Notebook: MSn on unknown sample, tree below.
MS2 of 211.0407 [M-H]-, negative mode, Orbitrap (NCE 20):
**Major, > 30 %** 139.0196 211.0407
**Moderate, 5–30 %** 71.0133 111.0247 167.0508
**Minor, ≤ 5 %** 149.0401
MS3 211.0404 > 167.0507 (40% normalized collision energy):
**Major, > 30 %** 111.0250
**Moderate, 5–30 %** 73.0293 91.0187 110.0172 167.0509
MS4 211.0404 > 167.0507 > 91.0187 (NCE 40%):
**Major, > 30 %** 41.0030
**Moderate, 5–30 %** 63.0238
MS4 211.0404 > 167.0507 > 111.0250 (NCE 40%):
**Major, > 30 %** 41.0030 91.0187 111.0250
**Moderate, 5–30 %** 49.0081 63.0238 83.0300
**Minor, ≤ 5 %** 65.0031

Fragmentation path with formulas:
C10H8FO4- -(CO2)-> C9H8FO2- -(C3H5FO)-> C6H3O-
C10H8FO4- -(CO2)-> C9H8FO2- -(C3H4O)-> C6H4FO-
From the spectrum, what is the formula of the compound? C10H9FO4. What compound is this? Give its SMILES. O=C(O)C1CC(O)c2cc(F)ccc2O1.
